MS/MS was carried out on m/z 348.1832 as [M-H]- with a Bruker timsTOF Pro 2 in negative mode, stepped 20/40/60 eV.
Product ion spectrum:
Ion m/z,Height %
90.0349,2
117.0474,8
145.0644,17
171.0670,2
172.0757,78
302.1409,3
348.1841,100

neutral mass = 349.1903
precursor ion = C20H22N5O-
fragments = 172.0757 C11H10NO-; 145.0644 C10H9O-; 117.0474 C7H5N2-
formula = C20H23N5O
rdbe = 12
groups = aniline nitrogen; benzene ring; morpholine
name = 3-(5-methyl-1H-1,2,4-triazol-3-yl)-N-{[2-(morpholin-4-yl)phenyl]methyl}aniline
smiles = Cc1nc(-c2cccc(NCc3ccccc3N3CCOCC3)c2)n[nH]1
